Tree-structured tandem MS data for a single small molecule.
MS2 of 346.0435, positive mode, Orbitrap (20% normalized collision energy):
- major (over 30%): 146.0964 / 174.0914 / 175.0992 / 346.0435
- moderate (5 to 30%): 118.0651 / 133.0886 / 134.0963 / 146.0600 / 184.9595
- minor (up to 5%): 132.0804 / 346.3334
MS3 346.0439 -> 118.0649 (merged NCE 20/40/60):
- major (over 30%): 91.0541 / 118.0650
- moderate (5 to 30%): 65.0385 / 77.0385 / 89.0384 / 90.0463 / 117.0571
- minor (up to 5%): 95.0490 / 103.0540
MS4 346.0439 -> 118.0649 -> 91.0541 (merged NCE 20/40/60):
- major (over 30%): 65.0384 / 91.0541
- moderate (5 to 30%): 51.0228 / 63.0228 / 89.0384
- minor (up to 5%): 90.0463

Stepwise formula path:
C17H17BrNO2+ -(C9H9BrO2)-> C8H8N+ -(CHN)-> C7H7+
1. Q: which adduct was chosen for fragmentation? [M+H]+
2. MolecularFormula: C17H16BrNO2
3. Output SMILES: C(Oc1ccc(Br)cc1)C(=O)N1CCCc2ccccc21
4. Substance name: 1-[(4-bromophenoxy)acetyl]-1,2,3,4-tetrahydroquinoline
